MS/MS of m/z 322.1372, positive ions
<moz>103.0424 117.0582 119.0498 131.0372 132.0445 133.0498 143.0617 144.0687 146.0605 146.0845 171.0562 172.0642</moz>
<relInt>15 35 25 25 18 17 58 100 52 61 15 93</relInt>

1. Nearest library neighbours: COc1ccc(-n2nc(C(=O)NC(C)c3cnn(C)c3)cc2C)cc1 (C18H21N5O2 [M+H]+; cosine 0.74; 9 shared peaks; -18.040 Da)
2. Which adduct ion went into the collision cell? [M+H]+
3. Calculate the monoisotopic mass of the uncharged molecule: 321.1289
4. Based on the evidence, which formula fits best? C16H17F2N3O2
5. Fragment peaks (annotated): 144.0687 C9H8N2+; 117.0582 C5H8FNO+; 103.0424 C4H6FNO+
6. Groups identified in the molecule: amide; methoxy; benzene ring; pyrazole
7. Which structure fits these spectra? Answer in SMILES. COc1ccc(-n2nc(C(=O)NC3(C(F)F)CC3)cc2C)cc1
8. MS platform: Bruker timsTOF Pro 2
9. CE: 60 eV
10. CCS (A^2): 173.6
